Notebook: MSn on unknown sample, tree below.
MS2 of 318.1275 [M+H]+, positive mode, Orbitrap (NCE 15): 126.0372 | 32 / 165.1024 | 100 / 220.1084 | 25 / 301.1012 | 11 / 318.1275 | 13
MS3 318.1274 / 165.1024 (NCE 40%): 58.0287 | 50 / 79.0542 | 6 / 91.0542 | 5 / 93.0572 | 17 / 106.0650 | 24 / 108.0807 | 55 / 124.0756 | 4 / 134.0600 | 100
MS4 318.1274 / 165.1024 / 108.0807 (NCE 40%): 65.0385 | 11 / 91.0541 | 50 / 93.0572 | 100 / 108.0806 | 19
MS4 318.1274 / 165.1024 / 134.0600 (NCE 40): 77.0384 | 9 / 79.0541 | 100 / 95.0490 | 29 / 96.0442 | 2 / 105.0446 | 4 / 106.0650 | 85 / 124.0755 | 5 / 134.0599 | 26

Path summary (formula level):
C16H20N3O2S+, minus C7H7NOS gives C9H13N2O+, minus C2H3NO gives C7H10N+
C16H20N3O2S+, minus C7H7NOS gives C9H13N2O+, minus CH5N gives C8H8NO+
Question: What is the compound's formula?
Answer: C16H19N3O2S
Question: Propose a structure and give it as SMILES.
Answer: c1ccc(CC(N)C(=O)Nc2ccc(C(=O)NC)cc2C)s1
